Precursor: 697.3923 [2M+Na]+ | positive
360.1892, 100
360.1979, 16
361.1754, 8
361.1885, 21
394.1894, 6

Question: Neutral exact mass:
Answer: 337.2002
Question: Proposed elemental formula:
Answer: C17H27N3O4
Question: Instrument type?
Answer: Bruker timsTOF Pro 2
Question: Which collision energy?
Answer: 40 eV
Question: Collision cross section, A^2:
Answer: 256.6
